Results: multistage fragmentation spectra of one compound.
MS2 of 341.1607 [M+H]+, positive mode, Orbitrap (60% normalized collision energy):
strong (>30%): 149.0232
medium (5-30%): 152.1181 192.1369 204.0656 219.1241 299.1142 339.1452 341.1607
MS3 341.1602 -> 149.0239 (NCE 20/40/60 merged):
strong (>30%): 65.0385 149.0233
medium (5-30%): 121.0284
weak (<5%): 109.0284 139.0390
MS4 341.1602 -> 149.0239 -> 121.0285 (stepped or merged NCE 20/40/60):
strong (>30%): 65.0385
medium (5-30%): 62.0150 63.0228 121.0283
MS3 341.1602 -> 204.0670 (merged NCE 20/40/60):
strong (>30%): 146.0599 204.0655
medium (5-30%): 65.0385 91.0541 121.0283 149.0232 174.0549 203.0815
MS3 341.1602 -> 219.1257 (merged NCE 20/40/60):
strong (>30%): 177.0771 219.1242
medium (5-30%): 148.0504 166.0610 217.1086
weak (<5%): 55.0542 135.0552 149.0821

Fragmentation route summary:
C18H21N4O3+ -(C10H16N4)-> C8H5O3+ -(CO)-> C7H5O2+
Q: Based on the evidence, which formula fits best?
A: C18H20N4O3
Q: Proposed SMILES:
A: Cc1nc(N2CCCC2)nc(C)c1NC(=O)c1ccc2c(c1)OCO2
